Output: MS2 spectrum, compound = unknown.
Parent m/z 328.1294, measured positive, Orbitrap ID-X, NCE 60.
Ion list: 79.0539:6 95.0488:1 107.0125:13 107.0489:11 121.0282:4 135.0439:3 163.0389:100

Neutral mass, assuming [M+H]+: 328.1294 - 1.0073 = 327.1221 Da.
Of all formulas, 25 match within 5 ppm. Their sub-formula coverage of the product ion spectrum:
C17H17N3O4 +0.7 ppm, 100%
C10H17N9O2S -1.4 ppm, 100%
C14H18FN3O5 -2.8 ppm, 100%
C12H18ClN7O2 +3.3 ppm, 100%
Tie-break: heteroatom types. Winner C17H17N3O4 (+0.7 ppm, RDBE 11); runner-up C10H17N9O2S needs more element kinds.
Main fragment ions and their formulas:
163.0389 C9H7O3+, loss of C8H11N3O
135.0439 C8H7O2+, loss of C9H11N3O2
121.0282 C7H5O2+, loss of C10H13N3O2
107.0489 C7H7O+, loss of C10H11N3O3
107.0125 C6H3O2+, loss of C11H15N3O2
79.0539 C6H7+, loss of C11H11N3O4
Here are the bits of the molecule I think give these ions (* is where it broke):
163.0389 *C(=O)c1cccc2c1OCCO2
135.0439 *c1cccc2c1OCCO2
Assigned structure O=C(c1cccc2c1OCCO2)N1CCC(Oc2cnccn2)C1; molecular formula C17H17N3O4.
